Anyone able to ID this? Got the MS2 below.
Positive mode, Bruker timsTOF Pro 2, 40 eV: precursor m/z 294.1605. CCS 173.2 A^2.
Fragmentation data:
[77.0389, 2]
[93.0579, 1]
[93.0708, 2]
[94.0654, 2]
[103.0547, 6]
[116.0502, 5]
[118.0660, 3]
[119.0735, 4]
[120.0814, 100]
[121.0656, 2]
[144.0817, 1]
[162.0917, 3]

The [M+H]+ assignment implies a neutral mass of 294.1605 - 1.0073 = 293.1532 Da.
Exam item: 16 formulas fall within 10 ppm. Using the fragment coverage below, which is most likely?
C18H19N3O +1.4 ppm, 100%
C15H20FN3O2 -2.5 ppm, 100%
C16H24NO2P -4.2 ppm, 100%
C17H24ClNO -4.8 ppm, 100%
C11H16FN9 +6.7 ppm, 96%
Tie-break: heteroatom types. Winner C18H19N3O (+1.4 ppm, RDBE 11); runner-up C15H20FN3O2 needs more element kinds.
Can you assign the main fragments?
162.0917 C10H12NO+, loss of C8H8N2
120.0814 C8H10N+, loss of C10H10N2O
119.0735 C8H9N+, loss of C10H11N2O
116.0502 C8H6N+, loss of C10H14N2O
103.0547 C8H7+, loss of C10H13N3O
Fragment-to-structure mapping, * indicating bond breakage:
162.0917 *CCc1ccc(NC(C)=O)cc1
116.0502 *Cc1ccc(C#N)cc1
103.0547 *CCc1ccc(*)cc1
Best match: CC(=O)Nc1ccc(CCNCc2ccc(C#N)cc2)cc1 [C18H19N3O]
